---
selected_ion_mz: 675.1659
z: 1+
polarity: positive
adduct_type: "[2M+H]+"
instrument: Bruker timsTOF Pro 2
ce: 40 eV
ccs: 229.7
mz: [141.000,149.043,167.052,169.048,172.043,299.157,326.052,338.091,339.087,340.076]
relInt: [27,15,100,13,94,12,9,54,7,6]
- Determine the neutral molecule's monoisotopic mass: 337.0806
- Chemical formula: C16H19NO3S2
- Candidate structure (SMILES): CC(c1ccc(S(C)=O)cc1)N(C)Cc1csc(C(=O)O)c1
